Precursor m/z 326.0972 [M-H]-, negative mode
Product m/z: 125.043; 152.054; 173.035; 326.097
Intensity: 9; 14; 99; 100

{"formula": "C17H17N3O2S", "fragments": "173.035 C9H5N2O2-; 152.054 C8H10NS-", "groups": "amide; lactam; benzene ring; thiazole", "smiles": "O=C1NCc2ccc(NC(=O)c3scnc3C3CCCC3)cc21", "instrument": "Bruker timsTOF Pro 2", "collision_energy": "20 eV", "ccs": "183.9"}
